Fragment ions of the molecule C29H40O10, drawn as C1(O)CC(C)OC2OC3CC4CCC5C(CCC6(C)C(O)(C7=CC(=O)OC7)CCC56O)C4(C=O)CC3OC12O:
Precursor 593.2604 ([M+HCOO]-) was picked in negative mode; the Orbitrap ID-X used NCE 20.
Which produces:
TALL: 547.253 [C29H39O10-]
MEDIUM: 419.205 [C23H31O7-] 127.040 [C6H7O3-]
SHORT: 593.260
